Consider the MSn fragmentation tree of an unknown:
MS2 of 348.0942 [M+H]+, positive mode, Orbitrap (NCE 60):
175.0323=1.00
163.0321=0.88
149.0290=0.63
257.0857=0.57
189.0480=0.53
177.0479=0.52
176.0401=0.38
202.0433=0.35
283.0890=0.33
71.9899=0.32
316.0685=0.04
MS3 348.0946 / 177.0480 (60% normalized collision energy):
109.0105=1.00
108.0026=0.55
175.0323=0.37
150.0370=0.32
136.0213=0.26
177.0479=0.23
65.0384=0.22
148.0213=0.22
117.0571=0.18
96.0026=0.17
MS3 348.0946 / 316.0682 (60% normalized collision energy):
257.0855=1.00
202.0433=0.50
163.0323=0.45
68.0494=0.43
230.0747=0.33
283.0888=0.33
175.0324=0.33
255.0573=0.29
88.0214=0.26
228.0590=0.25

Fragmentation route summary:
C15H18N5OS2+, minus C6H9N3OS gives C9H9N2S+
C15H18N5OS2+, minus CH4O gives C14H14N5S2+
Neutral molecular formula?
C15H17N5OS2
Annotation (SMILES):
COCc1nsc(N2CCN(c3nc4ccccc4s3)CC2)n1
